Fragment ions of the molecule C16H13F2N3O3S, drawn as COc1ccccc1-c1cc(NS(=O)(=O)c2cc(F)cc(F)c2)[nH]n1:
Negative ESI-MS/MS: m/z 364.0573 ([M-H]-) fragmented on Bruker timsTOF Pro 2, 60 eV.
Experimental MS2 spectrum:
<pre>
73.0080/8% "C6H-"
93.0144/52% "C6H2F-"
113.0202/100% "C6H3F2-"
117.0341/2%
129.0153/3%
173.0594/3%
176.9825/5% "C6H3F2O2S-"
</pre>
Collision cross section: 178.9
